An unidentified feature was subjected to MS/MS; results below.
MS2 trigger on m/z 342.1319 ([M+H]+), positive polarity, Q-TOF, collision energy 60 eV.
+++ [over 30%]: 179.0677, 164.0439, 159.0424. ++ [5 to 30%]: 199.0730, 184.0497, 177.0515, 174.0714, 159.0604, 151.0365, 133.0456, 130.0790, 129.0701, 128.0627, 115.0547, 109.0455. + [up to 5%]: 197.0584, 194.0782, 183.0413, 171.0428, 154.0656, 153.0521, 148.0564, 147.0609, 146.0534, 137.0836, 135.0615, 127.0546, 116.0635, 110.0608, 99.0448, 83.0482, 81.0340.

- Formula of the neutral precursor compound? C17H18F3NO3
- Write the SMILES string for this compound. O=C(O)C1(C(=O)N2CCC(c3ccccc3C(F)(F)F)C2)CCC1
